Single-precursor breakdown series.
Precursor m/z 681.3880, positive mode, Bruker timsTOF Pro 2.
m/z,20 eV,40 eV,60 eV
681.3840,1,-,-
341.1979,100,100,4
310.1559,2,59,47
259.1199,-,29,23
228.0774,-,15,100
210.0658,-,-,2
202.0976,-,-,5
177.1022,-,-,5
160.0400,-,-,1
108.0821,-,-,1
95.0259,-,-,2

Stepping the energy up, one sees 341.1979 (C19H25N4O2+) lose its lead to 228.0774 (C12H10N3O2+).
ADDUCT	[2M+H]+
FRAGMENTS	341.1979 C19H25N4O2+, 310.1559 C18H20N3O2+, 259.1199 C13H15N4O2+, 228.0774 C12H10N3O2+
FORMULA	C19H24N4O2
SMILES	CNC(=O)c1cccc(NC(=O)c2cnn(C3CCCCC3)c2)c1C
